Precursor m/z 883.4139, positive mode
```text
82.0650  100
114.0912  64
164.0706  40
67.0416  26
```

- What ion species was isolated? [M+H]+
- Which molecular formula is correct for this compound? C49H54N8O8
- Structure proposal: COCC1CC(c2ncc(-c3ccc4c(c3)COc3cc5c(ccc6[nH]c(C7CCC(C)N7C(=O)C(NC(=O)OC)C(C)C)nc65)cc3-4)[nH]2)N(C(=O)C(NC(=O)OC)c2ccccc2)C1
- What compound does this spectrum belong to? Velpatasvir
- Instrument: Orbitrap ID-X, MSn scans merged into one pseudo-MS2
- Collision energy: merged NCE 20/40/45/60
